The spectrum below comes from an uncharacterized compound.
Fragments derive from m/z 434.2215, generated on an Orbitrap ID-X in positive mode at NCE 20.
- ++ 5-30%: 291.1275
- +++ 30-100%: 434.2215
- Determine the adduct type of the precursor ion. [M+H]+
- What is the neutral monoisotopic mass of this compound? 433.2148
- Ion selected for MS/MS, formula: C21H32N5O3S+
- Label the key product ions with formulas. 291.1275 C14H19N4OS+
- m/z 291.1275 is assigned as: C14H19N4OS+
- Which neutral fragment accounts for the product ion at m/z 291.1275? C7H13NO2
- Formula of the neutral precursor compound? C21H31N5O3S
- Ring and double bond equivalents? 9
- Ontology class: Organoheterocyclic compounds > Azaspirodecane derivatives
- Substructures: amide; thioether; piperidine; pyrimidine
- Annotated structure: O=C(C1CCN(c2cnc(N3CCSCC3)nc2)CC1)N1CCC2(CC1)OCCO2
- Name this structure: 8-{1-[2-(THIOMORPHOLIN-4-YL)PYRIMIDIN-5-YL]PIPERIDINE-4-CARBONYL}-1,4-DIOXA-8-AZASPIRO[4.5]DECANE
